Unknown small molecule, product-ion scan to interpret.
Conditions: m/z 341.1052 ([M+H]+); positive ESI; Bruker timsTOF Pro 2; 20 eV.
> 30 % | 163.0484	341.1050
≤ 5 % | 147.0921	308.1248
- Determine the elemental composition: C15H15F3N4S
- Which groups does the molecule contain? thioether; benzene ring; imidazole; trifluoromethyl
- Identify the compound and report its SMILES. CCn1c(SCc2nccn2CC(F)(F)F)nc2ccccc21
